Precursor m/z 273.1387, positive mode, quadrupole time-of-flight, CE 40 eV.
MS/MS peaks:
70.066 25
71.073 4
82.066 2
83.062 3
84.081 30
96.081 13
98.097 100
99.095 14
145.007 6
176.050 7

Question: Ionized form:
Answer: [M+H]+
Question: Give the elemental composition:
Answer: C11H20N4O2S
Question: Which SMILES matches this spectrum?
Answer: S(=O)(=O)(c1cn(C)cn1)N(C)C1CCCN(C)C1
